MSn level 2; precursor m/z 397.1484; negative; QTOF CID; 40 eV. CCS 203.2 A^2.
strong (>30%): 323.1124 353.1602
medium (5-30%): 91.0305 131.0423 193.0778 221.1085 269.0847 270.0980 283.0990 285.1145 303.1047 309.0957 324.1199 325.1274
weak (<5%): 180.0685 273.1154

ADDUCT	[M-H]-
FORMULA	C21H20F2N4O2
SMILES	CCN1CC(=Cc2cn(C)nc2C(F)F)c2nc3ccccc3c(C(=O)O)c2C1
